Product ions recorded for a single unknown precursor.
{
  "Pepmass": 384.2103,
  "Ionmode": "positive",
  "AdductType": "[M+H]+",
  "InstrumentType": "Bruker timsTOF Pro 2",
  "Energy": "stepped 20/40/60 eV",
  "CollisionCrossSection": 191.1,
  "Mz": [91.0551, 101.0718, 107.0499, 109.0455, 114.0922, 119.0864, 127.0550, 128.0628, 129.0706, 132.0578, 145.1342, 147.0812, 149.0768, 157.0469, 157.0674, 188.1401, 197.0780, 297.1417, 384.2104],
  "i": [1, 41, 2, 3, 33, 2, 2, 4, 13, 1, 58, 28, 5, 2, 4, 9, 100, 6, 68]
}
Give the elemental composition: C19H27F2N3O3. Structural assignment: CN(CCN1CCOCC1)C(=O)NC1CCCc2cc(OC(F)F)ccc21.
